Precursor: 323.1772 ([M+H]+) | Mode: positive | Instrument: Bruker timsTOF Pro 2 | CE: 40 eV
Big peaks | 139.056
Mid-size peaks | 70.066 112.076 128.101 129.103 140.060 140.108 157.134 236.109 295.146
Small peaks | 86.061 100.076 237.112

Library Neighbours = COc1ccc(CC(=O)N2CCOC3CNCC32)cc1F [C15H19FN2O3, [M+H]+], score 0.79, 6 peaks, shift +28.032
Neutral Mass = 322.1693
Formula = C17H23FN2O3
Fragments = 236.109 C13H15FNO2+; 139.056 C8H8FO+; 129.103 C6H13N2O+
Neutral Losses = C4H9NO (morpholine) to 236.109
Smiles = C(=O)(Cc1ccc(OC)c(F)c1)N1CCC(N2CCOCC2)C1
Name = 2-(3-fluoro-4-methoxyphenyl)-1-[3-(morpholin-4-yl)pyrrolidin-1-yl]ethan-1-one
